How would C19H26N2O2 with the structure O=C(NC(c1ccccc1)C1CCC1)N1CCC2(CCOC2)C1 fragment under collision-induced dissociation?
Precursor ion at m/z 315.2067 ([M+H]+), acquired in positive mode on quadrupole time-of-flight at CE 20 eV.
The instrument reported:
# 30-100%
145.1021 171.1139 315.2074
# 5-30%
91.0549 154.0871
# 0-5%
67.0548 128.1078
